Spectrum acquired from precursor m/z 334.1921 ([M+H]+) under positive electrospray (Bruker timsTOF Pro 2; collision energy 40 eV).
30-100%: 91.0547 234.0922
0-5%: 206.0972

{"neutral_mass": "333.1841", "candidate_formulas": "C21H23N3O (+2.1 ppm), C15H25F2N3O3 (-4.7 ppm), C8H25F2N9OS (-6.8 ppm); 26 CHNOPSFCl formulas within 10 ppm", "formula": "C21H23N3O", "fragments": "234.0922 C16H12NO+, 206.0972 C15H12N+, 91.0547 C7H7+", "rdbe": "12", "smiles": "CC1CN(C(=O)c2cn(Cc3ccccc3)c3ccccc23)CCN1", "name": "1-benzyl-3-[(3R)-3-methylpiperazine-1-carbonyl]-1H-indole"}
